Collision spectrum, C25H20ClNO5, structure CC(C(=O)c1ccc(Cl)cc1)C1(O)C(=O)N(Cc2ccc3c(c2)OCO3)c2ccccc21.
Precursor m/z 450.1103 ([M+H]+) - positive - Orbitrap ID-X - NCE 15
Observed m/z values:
# 30-100%
135.044, 138.994
# 5-30%
273.031, 282.076, 432.099
# 0-5%
450.110
